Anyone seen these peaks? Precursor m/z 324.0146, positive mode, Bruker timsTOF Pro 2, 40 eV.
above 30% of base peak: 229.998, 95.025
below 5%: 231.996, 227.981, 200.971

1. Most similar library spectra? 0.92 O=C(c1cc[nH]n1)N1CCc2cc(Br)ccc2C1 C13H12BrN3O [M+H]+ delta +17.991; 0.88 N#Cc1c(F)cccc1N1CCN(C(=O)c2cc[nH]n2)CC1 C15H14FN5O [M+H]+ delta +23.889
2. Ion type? [M+H]+
3. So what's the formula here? C13H11BrFN3O
4. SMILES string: O=C(c1cc[nH]n1)N1CCc2c(Br)ccc(F)c2C1
